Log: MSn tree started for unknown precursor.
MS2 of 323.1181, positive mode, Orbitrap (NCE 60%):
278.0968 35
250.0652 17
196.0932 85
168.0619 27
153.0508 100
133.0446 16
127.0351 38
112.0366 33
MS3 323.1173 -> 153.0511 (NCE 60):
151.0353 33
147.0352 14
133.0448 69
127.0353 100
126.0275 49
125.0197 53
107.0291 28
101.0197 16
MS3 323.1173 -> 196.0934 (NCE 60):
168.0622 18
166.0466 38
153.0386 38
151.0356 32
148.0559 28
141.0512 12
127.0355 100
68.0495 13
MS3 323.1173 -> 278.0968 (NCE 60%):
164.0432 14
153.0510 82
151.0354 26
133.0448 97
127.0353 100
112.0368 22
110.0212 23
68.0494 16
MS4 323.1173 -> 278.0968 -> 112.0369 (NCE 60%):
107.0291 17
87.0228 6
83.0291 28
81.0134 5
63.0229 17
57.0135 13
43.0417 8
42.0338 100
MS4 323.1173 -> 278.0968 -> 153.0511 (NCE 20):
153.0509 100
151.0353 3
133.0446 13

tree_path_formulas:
C14H16F5N2O+ -(C5H9F3N2O)-> C9H7F2+
C14H16F5N2O+ -(C3H4F3NO)-> C11H12F2N+
C14H16F5N2O+ -(CH3NO)-> C13H13F5N+ -(C10H8F2)-> C3H5F3N+
C14H16F5N2O+ -(CH3NO)-> C13H13F5N+ -(C4H6F3N)-> C9H7F2+
- What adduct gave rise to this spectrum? [M+H]+
- Proposed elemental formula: C14H15F5N2O
- In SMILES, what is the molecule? NC1CCC(c2cccc(F)c2F)CN(CC(F)(F)F)C1=O
